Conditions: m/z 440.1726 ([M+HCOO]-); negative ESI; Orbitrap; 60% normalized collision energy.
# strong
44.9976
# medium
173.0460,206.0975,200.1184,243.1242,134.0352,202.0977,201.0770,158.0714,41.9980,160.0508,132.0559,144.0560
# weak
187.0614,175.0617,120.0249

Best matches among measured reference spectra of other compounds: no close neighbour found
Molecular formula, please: C21H22FN5O2
Annotation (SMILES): Cc1noc(-c2ccc(N3CCCC(C(=O)NCc4ccc(F)cc4)C3)nc2)n1
